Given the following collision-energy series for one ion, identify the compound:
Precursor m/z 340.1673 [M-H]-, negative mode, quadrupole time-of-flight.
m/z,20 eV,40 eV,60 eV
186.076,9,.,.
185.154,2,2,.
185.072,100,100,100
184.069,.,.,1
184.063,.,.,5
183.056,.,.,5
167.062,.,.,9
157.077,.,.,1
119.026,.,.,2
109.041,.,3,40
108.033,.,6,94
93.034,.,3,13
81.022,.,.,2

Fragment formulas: 185.072 C11H9N2O-; 109.041 C5H5N2O-; 108.033 C5H4N2O-; 93.034 C6H5O-. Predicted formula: C19H23N3O3. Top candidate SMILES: CC(C)(C)CC(=O)NCC(=O)Nc1cnccc1Oc1ccccc1. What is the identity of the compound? 3,3-dimethyl-N-{[(4-phenoxypyridin-3-yl)carbamoyl]methyl}butanamide.
